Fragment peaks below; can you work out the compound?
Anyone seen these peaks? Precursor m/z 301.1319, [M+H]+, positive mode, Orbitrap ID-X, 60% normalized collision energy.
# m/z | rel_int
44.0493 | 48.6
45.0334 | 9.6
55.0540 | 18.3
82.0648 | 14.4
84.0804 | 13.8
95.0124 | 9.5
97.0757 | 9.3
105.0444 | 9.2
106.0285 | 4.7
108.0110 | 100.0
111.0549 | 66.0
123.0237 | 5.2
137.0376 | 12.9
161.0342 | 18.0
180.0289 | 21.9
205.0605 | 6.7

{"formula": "C12H20N4O3S", "groups": "sulfonamide, piperidine, pyrimidine", "smiles": "Cc1cnc(OC2CCN(S(=O)(=O)N(C)C)CC2)nc1"}
